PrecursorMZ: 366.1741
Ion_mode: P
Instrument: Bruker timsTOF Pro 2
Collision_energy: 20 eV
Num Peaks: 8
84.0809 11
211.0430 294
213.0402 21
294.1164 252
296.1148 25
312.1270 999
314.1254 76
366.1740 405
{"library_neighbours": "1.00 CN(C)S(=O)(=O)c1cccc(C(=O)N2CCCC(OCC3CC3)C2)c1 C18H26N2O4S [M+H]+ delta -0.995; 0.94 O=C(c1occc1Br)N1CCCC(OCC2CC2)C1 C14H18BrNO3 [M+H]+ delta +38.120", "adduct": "[M+H]+", "formula": "C19H27NO4S", "groups": "amide; sulfone; benzene ring; piperidine", "smiles": "CCc1ccc(C(=O)N2CCC(OCC3CC3)CC2)cc1S(C)(=O)=O", "name": "4-(cyclopropylmethoxy)-1-(4-ethyl-3-methanesulfonylbenzoyl)piperidine"}
